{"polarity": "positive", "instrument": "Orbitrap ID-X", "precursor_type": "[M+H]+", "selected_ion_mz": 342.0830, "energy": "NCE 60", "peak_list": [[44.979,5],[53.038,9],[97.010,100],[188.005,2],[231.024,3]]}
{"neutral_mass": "341.0756", "formula": "C15H19NO4S2", "smiles": "CCOc1ccc(OCC)c(S(=O)(=O)NCc2cccs2)c1", "name": "[(2,5-diethoxyphenyl)sulfonyl](2-thienylmethyl)amine"}
